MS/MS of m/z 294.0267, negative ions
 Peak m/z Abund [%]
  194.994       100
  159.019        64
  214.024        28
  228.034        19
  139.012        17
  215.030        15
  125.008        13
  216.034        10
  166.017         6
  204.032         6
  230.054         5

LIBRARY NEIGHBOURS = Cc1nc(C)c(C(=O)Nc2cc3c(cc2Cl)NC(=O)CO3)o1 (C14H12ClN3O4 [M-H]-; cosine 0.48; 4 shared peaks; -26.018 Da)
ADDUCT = [M-H]-
NEUTRAL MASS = 295.0335
CANDIDATE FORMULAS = C10H9ClF3N3O2 (+1.5 ppm), C8H13F4NO2S2 (+5.4 ppm), C6H16ClFN3O3PS (+5.8 ppm), C13H10FNO4S (+8.5 ppm); 51 CHNOPSFCl formulas within 10 ppm
FORMULA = C10H9ClF3N3O2
SMILES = NC(=O)C1(O)CN(c2ncc(C(F)(F)F)cc2Cl)C1
INSTRUMENT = Bruker timsTOF Pro 2
COLLISION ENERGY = 40 eV
CCS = 157.7
